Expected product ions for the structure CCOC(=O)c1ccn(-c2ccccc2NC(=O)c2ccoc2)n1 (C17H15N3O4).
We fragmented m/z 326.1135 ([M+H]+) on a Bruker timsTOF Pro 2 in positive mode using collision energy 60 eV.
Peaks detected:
≤ 5 % at m/z 67.0178, 168.0576, 179.0609, 181.0754.
5–30 % at m/z 206.0720, 207.0791.
> 30 % at m/z 95.0128.
Collision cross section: 172.1
